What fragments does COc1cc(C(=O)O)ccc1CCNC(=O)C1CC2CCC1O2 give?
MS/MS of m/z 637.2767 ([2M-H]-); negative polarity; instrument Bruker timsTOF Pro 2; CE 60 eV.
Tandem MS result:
30-100%: 274.144 [C16H20NO3-] 318.135 [C17H20NO5-]
5-30%: 106.042 [C7H6O-] 242.117 [C15H16NO2-]
0-5%: 118.066 [C8H8N-] 121.065 [C8H9O-] 122.060 [C7H8NO-] 140.072 [C7H10NO2-] 150.032 [C8H6O3-] 165.054 [C9H9O3-] 230.118 [C14H16NO2-] 254.118 [C16H16NO2-]
Collision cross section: 254.7
